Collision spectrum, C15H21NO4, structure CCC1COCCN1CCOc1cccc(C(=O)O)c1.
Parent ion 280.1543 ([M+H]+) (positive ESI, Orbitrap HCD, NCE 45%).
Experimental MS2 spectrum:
42.0339 18 C2H4N+
44.0495 7 C2H6N+
55.0542 19 C4H7+
56.0495 10 C3H6N+
70.0651 100 C4H8N+
71.0729 6 C4H9N+
86.0600 36 C4H8NO+
88.0756 14 C4H10NO+
91.0542 6 C7H7+
93.0699 7 C7H9+
100.0756 15 C5H10NO+
121.0284 11 C7H5O2+
121.0648 9 C8H9O+
142.1227 21 C8H16NO+
147.0440 9 C9H7O2+
172.0759 11 C11H10NO+
190.0864 5 C11H12NO2+
208.0969 45 C11H14NO3+
280.1548 7 C15H22NO4+
